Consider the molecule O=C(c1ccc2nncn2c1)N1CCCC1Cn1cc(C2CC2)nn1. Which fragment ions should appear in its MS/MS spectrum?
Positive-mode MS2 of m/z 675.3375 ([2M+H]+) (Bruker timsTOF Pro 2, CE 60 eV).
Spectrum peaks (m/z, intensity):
229.1091(100.0%) [C12H13N4O+],338.1749(8.1%) [C17H20N7O+],310.1663(7.8%),133.0644(7.0%),227.0920(5.6%) [C12H11N4O+],148.0534(5.1%),201.0886(5.0%),282.1323(3.3%),146.0349(2.4%) [C7H4N3O+].
